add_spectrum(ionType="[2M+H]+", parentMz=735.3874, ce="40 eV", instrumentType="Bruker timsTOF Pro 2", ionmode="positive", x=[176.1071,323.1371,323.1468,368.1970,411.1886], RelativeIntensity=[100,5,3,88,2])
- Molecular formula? C21H25N3O3
- Note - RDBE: 11
- 2D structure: CCC1CN(CC(=O)Nc2cccc(C(=O)N(C)C)c2)c2ccccc2O1
- What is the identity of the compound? 3-[2-(2-ethyl-3,4-dihydro-2H-1,4-benzoxazin-4-yl)acetamido]-N,N-dimethylbenzamide
